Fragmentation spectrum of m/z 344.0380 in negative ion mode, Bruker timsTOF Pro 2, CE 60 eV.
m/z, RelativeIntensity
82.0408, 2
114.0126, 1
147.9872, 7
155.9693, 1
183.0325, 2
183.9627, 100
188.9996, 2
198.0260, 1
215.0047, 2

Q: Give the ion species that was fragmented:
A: [M-H]-
Q: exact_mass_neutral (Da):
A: 345.0451
Q: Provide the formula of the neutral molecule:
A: C15H12ClN5OS
Q: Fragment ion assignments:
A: 183.9627 C7H3ClNOS-, 147.9872 C7H2NOS-
Q: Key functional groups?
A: amide, benzene ring, pyridine, aryl chloride
Q: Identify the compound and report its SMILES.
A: Cn1cnnc1Sc1ccc(NC(=O)c2ccccn2)cc1Cl
